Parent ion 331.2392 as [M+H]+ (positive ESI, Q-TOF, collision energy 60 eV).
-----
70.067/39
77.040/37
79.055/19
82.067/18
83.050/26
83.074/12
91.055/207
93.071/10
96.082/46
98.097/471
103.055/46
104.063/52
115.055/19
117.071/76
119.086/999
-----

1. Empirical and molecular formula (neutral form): C20H30N2O2
2. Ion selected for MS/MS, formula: C20H31N2O2+
3. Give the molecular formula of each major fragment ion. 119.086 C9H11+; 117.071 C9H9+; 104.063 C8H8+; 98.097 C6H12N+; 91.055 C7H7+
4. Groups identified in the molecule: amide, tertiary amine, benzene ring, piperidine
5. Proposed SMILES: C1CN(CC2CCOC2)CCC1NC(=O)Cc1cc(C)ccc1C
